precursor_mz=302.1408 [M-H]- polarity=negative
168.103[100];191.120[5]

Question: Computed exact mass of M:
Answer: 303.1471
Question: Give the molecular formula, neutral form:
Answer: C17H21NO4
Question: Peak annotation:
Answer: 168.103 C9H14NO2-
Question: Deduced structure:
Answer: CN(Cc1ccc(C(=O)O)cc1)C(=O)C1OCC2CCCC21
Question: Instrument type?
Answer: Bruker timsTOF Pro 2
Question: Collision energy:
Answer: 40 eV
Question: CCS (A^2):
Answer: 273.0
